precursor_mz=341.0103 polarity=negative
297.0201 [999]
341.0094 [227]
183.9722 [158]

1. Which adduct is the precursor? [M-H]-
2. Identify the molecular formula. C14H12Cl2N2O4
3. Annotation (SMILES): Clc1ccc2[nH]c(C(=O)N3CCOCC3C(=O)O)c(Cl)c2c1
4. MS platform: Bruker timsTOF Pro 2
5. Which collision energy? 20 eV
6. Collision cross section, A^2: 172.2
